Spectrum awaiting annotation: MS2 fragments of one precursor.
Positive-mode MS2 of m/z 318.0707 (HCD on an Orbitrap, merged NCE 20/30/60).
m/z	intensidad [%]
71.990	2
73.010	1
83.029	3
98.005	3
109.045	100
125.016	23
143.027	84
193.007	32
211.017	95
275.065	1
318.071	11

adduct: [M+H]+
formula: C15H12FN3O2S
groups: amide, benzene ring, thiazole, pyrimidine, aryl fluoride
smiles: Cc1cn2c(=O)c(C(=O)NCc3ccc(F)cc3)cnc2s1
